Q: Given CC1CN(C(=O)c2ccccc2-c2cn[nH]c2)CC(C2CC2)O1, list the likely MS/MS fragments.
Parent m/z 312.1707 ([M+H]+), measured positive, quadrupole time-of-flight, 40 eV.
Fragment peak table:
89.039 39 C7H5+
116.050 209 C8H6N+
142.059 32
143.061 144 C9H7N2+
144.045 42 C9H6NO+
153.046 613 C10H5N2+
169.077 68
171.056 999 C10H7N2O+
CCS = 173.3
